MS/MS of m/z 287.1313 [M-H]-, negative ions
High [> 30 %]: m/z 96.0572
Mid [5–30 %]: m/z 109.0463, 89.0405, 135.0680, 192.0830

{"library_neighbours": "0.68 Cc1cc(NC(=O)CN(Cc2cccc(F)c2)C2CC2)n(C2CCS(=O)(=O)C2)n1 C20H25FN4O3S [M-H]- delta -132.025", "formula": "C15H17FN4O", "fragments": "192.0830 C11H11FNO-, 135.0680 C6H7N4-, 109.0463 C7H6F-, 96.0572 C4H6N3-", "groups": "amide; benzene ring; aryl fluoride", "smiles": "Cc1ccc(C(=O)NC2CCc3nnc(C)n3C2)cc1F", "name": "3-fluoro-4-methyl-N-{3-methyl-5H,6H,7H,8H-[1,2,4]triazolo[4,3-a]pyridin-6-yl}benzamide", "instrument": "Bruker timsTOF Pro 2", "collision_energy": "40 eV"}
